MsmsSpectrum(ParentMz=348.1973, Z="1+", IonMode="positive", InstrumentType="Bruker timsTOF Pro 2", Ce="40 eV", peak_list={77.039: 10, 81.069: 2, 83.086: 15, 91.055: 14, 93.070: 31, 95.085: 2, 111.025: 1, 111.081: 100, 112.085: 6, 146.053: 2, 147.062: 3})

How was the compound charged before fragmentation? [M+H]+. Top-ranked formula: C20H26FNO3. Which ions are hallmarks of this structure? 77.039 = phenyl. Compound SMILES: c1ccc(C2(CNC(=O)C3(C)CC4CCC3O4)CCOCC2)cc1F.
